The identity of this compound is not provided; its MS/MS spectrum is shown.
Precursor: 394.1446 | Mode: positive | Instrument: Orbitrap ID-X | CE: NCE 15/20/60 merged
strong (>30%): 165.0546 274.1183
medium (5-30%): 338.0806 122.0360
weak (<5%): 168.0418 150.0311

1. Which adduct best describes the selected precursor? [M+H]+
2. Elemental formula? C18H23N3O5S
3. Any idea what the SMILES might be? COc1cccc(C(=O)Nc2c3c(nn2C(C)(C)C)CS(=O)(=O)C3)c1OC
